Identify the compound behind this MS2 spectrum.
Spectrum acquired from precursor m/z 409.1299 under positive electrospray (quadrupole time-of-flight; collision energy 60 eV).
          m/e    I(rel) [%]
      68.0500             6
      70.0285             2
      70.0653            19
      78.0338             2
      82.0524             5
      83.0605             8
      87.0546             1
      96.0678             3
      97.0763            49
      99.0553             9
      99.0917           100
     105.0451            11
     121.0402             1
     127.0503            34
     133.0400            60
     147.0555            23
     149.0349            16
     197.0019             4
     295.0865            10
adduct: [M+H]+
formula: C16H20N6O5S
smiles: O=C(CN1CCN(S(=O)(=O)c2ccc3[nH]c(=O)[nH]c3c2)CC1)N1CCNC1=O
